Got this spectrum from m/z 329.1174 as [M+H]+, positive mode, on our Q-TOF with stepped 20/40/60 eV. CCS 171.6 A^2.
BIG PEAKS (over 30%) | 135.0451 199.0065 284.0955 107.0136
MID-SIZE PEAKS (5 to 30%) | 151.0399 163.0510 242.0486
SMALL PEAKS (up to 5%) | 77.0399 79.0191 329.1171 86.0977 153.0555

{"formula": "C14H20N2O5S", "rdbe": "6", "smiles": "CCCCN(CC(N)=O)S(=O)(=O)c1ccc2c(c1)OCCO2"}
